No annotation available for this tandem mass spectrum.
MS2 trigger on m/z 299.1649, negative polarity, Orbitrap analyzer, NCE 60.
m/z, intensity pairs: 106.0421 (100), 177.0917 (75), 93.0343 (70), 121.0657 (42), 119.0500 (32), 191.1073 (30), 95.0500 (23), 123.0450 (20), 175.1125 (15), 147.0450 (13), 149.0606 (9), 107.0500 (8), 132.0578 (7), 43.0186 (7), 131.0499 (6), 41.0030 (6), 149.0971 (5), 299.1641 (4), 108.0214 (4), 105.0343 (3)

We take [M-H]-, so the intact neutral weighs 299.1649 + 1.0073 = 300.1722 Da.
11 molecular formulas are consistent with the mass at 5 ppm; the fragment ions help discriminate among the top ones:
C19H24O3 -1.2 ppm, 100%
C14H25ClN4O +1.6 ppm, 70%
C13H25N4O2P +2.2 ppm, 100%
C12H21FN6O2 +3.9 ppm, 100%
Coverage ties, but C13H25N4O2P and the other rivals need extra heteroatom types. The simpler C19H24O3 is right (-1.2 ppm; RDBE 8).
Proposed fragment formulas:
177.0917 C11H13O2-, loss of C8H10O
121.0657 C8H9O-, loss of C11H14O2
119.0500 C8H7O-, loss of C11H16O2
106.0421 C7H6O-, loss of C12H17O2
93.0343 C6H5O-, loss of C13H18O2
Which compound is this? (+)-Centrolobol, C19H24O3, SMILES Oc1ccc(CCCCC(O)CCc2ccc(O)cc2)cc1.
Biosynthetic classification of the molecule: Shikimates and Phenylpropanoids / Diarylheptanoids / Linear diarylheptanoids
